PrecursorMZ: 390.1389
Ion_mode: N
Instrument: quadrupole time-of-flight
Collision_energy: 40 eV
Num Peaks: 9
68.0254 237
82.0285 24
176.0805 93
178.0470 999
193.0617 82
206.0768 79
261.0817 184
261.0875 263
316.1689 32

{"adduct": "[M+HCOO]-", "precursor_ion": "C18H18F2N5O3-", "fragments": "206.0768 C12H10F2N-, 178.0470 C10H6F2N-, 68.0254 C2H2N3-", "formula": "C17H17F2N5O", "rdbe": "11", "smiles": "Cc1cc(N2CCC(O)(Cn3ccnn3)C2)c2ccc(F)c(F)c2n1"}
